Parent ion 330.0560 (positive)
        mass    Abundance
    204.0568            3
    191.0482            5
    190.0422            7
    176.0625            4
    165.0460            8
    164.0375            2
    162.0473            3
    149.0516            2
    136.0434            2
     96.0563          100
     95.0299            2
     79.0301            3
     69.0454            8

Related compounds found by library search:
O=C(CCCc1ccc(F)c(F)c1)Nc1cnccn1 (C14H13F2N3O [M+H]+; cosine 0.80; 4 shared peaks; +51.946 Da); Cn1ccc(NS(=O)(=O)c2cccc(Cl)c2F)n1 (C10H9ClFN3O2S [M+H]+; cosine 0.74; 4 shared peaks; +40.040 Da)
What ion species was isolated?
[M+H]+
Molecular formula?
C12H12FN3O5S
Elemental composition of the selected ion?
C12H13FN3O5S+
Substructure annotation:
carboxylic acid; sulfonamide; benzene ring; pyrazole; aryl fluoride
Write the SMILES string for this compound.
Cn1ccc(NS(=O)(=O)c2ccc(OCC(=O)O)c(F)c2)n1
Instrument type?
Bruker timsTOF Pro 2
CE:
60 eV
CCS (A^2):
176.0
